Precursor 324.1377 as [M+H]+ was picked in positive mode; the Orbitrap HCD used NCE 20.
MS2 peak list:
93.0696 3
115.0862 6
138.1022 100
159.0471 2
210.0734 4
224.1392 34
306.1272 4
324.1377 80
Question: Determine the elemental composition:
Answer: C15H21N3O3S
Question: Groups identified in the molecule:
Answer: amide, sulfone, pyrazole
Question: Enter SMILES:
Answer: Cc1c(NC(=O)C2CC23CCS(=O)(=O)CC3)n[nH]c1C1CC1
